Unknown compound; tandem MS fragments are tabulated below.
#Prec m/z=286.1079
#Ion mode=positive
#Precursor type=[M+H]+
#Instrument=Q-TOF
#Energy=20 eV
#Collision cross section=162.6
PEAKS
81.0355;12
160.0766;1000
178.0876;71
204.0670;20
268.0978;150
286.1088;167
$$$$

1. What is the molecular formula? C16H15NO4
2. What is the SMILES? OC(=O)c1cccc2c1CN(C(=O)Cc1ccoc1)CC2
